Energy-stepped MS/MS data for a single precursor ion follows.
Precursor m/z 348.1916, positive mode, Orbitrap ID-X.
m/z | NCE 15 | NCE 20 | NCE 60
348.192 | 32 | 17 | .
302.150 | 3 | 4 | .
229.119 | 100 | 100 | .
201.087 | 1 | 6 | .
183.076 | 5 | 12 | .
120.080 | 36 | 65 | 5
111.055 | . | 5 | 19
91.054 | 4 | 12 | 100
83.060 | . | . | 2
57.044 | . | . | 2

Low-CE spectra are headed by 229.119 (C10H17N2O4+); high-CE spectra are headed by 91.054 (C7H7+).
Ionized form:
[M+H]+
Determine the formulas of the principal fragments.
229.119 C10H17N2O4+, 183.076 C8H11N2O3+, 120.080 C8H10N+, 111.055 C5H7N2O+, 91.054 C7H7+
Formula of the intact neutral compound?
C18H25N3O4
What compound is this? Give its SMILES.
CCOC(=O)NN=C1CCN(Cc2ccccc2)CC1C(=O)OCC
